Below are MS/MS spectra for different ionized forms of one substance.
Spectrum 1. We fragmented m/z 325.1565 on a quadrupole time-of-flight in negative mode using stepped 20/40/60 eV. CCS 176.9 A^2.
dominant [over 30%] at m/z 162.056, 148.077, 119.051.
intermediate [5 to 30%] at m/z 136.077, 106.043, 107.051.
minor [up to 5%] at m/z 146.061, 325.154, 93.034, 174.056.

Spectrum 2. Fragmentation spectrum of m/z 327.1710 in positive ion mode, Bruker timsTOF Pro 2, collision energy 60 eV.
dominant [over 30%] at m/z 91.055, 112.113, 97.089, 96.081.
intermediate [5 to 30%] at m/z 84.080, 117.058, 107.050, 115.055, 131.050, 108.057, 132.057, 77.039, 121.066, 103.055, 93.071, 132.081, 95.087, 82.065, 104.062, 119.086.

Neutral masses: 326.1638 from 325.1565 as [M-H]-, 326.1637 from 327.1710 as [M+H]+.
Determine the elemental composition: C19H22N2O3. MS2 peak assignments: from the [M-H]- precursor, 162.056 C9H8NO2-; 148.077 C9H10NO-; 136.077 C8H10NO-; 119.051 C8H7O-; 106.043 C7H6O-. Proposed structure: COc1ccccc1C1CC1NC(=O)NCCc1cccc(O)c1.
